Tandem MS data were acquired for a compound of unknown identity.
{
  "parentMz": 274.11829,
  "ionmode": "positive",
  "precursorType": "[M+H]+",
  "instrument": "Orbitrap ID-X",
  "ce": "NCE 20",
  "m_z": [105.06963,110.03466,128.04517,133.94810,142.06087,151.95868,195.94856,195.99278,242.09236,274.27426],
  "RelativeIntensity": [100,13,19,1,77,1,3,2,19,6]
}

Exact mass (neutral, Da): 273.1113
What's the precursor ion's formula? C14H16N3O3+
MS2 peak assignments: 242.09236 C13H12N3O2+; 142.06087 C5H8N3O2+; 128.04517 C4H6N3O2+; 110.03466 C4H4N3O+; 105.06963 C8H9+
Calculated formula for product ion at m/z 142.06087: C5H8N3O2+
What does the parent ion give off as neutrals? CH4O (methanol) to 242.09236
Molecular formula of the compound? C14H15N3O3
What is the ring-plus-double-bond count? 9
Which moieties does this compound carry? ester; amide; methoxy; benzene ring; pyrazole
Structure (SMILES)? COC(=O)c1[nH]ncc1NC(=O)C(C)c1ccccc1
Give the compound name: methyl 4-[(2S)-2-phenylpropanamido]-1H-pyrazole-3-carboxylate
